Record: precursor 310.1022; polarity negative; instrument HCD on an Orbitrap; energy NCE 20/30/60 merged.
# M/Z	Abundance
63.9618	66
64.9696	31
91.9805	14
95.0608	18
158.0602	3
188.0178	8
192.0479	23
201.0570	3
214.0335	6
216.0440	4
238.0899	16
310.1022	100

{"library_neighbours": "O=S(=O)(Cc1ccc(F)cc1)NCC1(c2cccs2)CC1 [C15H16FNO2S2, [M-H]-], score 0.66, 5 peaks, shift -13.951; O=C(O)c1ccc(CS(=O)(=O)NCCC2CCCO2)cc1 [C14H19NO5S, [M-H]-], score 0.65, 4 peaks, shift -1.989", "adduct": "[M-H]-", "formula": "C14H18FN3O2S", "fragments": "95.0608 C5H7N2-, 64.9696 HO2S-, 63.9618 O2S-", "groups": "sulfonamide; benzene ring; pyrazole; aryl fluoride", "smiles": "Cc1cc(C)n(CCNS(=O)(=O)Cc2cccc(F)c2)n1"}
